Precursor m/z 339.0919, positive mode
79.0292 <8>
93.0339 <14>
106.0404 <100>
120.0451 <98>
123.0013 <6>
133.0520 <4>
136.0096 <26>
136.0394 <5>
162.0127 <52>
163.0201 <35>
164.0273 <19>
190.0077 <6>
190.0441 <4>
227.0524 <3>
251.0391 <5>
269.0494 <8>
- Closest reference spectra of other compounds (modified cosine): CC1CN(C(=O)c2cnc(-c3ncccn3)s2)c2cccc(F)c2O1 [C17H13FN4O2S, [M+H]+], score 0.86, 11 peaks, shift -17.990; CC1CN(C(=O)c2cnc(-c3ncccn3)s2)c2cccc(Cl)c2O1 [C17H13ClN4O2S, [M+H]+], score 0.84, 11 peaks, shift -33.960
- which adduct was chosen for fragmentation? [M+H]+
- Which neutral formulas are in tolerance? C10H14N10S2 (+0.6 ppm), C17H14N4O2S (+2.6 ppm), C13H20ClFN2O3S (-6.2 ppm), C12H14F4N4OS (+6.4 ppm); 104 CHNOPSFCl formulas within 10 ppm
- Formula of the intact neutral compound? C17H14N4O2S
- Top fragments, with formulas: 269.0494 C13H9N4OS+; 164.0273 C7H6N3S+; 162.0127 C7H4N3S+; 136.0096 C6H4N2S+; 123.0013 C5H3N2S+; 120.0451 C7H6NO+; 93.0339 C6H5O+; 79.0292 C4H3N2+
- Suggested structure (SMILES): CC1COc2ccccc2N1C(=O)c1cnc(-c2ncccn2)s1
- Substance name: 3-methyl-4-[2-(pyrimidin-2-yl)-1,3-thiazole-5-carbonyl]-3,4-dihydro-2H-1,4-benzoxazine
- Instrument: Bruker timsTOF Pro 2
- Collision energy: 60 eV
- Collision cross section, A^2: 175.9
